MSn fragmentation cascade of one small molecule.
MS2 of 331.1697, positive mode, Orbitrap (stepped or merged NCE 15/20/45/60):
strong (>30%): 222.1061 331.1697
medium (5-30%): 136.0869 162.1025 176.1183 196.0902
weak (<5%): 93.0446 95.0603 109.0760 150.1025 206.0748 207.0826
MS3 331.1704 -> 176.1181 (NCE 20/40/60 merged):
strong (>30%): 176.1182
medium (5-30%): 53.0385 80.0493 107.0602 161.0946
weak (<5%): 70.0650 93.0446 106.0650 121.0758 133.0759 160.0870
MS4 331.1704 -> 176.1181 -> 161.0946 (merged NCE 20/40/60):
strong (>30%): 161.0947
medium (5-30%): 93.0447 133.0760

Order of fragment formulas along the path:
C16H23N6S+ -(C6H9N3S)-> C10H14N3+ -(CH3)-> C9H11N3+
{"adduct": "[M+H]+", "formula": "C16H22N6S", "smiles": "CCc1cc(N2CCN(c3ccnc(C)n3)CC2)nc(SC)n1"}
